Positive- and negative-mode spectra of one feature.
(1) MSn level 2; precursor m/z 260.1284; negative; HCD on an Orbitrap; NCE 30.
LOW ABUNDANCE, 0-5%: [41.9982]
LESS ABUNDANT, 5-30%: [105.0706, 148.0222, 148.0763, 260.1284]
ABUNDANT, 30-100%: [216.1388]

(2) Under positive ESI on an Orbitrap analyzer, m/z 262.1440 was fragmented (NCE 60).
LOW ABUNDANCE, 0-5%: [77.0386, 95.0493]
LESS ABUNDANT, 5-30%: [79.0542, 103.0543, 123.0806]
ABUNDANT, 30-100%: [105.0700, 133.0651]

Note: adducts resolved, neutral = 261.1357 from 260.1284 as [M-H]-; 261.1367 from 262.1440 as [M+H]+.
FORMULA: C15H19NO3
FRAGMENTS: from the [M+H]+ precursor, 133.0651 C9H9O+, 105.0700 C8H9+, 103.0543 C8H7+, 95.0493 C6H7O+, 79.0542 C6H7+
SMILES: Cc1cccc(C)c1C(=O)N1CCCC(C(=O)O)C1
